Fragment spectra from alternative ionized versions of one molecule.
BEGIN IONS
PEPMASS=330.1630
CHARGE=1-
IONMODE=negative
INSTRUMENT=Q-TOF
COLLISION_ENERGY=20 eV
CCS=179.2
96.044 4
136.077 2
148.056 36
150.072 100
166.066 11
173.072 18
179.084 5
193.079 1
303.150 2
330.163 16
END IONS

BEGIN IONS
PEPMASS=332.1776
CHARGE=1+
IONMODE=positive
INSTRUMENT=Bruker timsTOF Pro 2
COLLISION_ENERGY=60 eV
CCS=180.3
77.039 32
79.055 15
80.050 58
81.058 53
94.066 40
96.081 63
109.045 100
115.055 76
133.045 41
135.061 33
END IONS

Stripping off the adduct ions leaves 331.1703 from 330.1630 as [M-H]-, 331.1703 from 332.1776 as [M+H]+.
Candidate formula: C18H22FN3O2
Annotate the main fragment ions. from the [M-H]- precursor, 179.084 C9H11N2O2-, 173.072 C10H9N2O-, 150.072 C9H9FN-, 148.056 C9H7FN-, 96.044 C5H6NO-
Structure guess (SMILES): c1ccc(F)cc1C1CC1NC(=O)NC(CC)c1c(C)noc1C
